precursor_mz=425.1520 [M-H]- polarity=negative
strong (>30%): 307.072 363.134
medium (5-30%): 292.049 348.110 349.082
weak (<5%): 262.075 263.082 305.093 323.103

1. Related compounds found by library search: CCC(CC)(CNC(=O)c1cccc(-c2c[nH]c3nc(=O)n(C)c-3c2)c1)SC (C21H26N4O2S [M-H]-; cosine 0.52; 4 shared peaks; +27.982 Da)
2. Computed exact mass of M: 426.1591
3. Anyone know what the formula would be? C23H23FN2O5
4. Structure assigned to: CBP/p300-IN-1
5. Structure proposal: COc1ccc2c(c1)c(C(=O)Nc1cc(C(=O)OC(C)(C)C)ccc1F)cn2C(C)=O
6. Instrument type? Orbitrap ID-X
7. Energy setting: 30% (normalized)
